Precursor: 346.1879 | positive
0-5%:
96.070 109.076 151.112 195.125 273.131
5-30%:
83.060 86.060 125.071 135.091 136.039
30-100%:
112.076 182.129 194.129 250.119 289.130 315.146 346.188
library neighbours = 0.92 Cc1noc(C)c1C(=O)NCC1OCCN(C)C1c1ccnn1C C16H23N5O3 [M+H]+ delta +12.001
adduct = [M+H]+
candidate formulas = C9H25ClFN9O2 (+0.7 ppm), C17H23N5O3 (+1.5 ppm), C14H24FN5O4 (-1.8 ppm); 37 CHNOPSFCl formulas within 10 ppm
formula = C17H23N5O3
rdbe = 9
groups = amide, tertiary amine, morpholine, pyrazole
smiles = CN1CCOC(CNC(=O)c2conc2C2CC2)C1c1ccnn1C
instrument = Bruker timsTOF Pro 2
collision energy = 20 eV
ccs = 183.9
